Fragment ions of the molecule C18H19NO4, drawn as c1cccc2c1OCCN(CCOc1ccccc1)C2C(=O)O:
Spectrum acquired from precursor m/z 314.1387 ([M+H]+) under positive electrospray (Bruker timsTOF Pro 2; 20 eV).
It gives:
mass | 119.0500 | 164.1077 | 178.0870 | 220.0977 | 268.1337 | 296.1286 | 314.1390
relative abundance | 2 | 18 | 3 | 8 | 100 | 2 | 61
ann | C8H7O+ | C10H14NO+ | C10H12NO2+ | C12H14NO3+ | C17H18NO2+ | C18H18NO3+ | C18H20NO4+
